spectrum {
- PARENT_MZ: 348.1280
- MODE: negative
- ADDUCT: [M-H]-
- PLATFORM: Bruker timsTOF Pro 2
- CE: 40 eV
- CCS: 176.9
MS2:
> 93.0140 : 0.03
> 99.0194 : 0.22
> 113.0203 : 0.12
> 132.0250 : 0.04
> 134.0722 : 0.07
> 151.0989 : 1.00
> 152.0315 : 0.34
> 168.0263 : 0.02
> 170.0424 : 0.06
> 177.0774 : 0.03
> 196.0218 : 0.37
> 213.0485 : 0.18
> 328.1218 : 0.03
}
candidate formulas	C16H17F2N5O2 (+0.7 ppm), C19H16FN5O (+4.0 ppm), C9H22F3N7S2 (+6.5 ppm), C14H25ClN3O3P (+8.8 ppm); 64 CHNOPSFCl formulas within 10 ppm
formula	C16H17F2N5O2
precursor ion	C16H16F2N5O2-
rdbe	10
smiles	O=C(NCC(=O)N1CCCCC1c1nc[nH]n1)c1cc(F)cc(F)c1
